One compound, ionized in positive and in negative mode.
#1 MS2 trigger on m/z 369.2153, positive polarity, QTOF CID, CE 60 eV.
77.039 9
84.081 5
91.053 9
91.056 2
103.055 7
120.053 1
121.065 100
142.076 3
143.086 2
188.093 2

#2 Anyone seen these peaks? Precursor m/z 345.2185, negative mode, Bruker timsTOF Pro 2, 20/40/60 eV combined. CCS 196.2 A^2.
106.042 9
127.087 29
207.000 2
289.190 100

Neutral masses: 346.2261 from 369.2153 as [M+Na]+, 346.2258 from 345.2185 as [M-H]-.
{"formula": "C20H30N2O3", "fragments": "from the [M-H]- precursor, 289.190 C17H25N2O2-; 127.087 C6H11N2O-; 106.042 C7H6O-", "smiles": "CCCOc1ccc(CNC(=O)C2CCCCN2C(=O)CC)c(C)c1", "name": "N-[(2-methyl-4-propoxyphenyl)methyl]-1-propanoylpiperidine-2-carboxamide"}
